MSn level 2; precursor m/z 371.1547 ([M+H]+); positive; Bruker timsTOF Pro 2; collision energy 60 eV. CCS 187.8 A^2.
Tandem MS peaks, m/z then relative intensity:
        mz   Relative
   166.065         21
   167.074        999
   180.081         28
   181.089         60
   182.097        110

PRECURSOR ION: C19H23N4O2S+
FORMULA: C19H22N4O2S
RDBE: 11
GROUPS: sulfonamide, benzene ring, pyridine, pyrazole
SMILES: Cc1ccc(C(NS(=O)(=O)c2c(C)nn(C)c2C)c2ccccn2)cc1
NAME: 1,3,5-trimethyl-N-[(4-methylphenyl)(pyridin-2-yl)methyl]-1H-pyrazole-4-sulfonamide
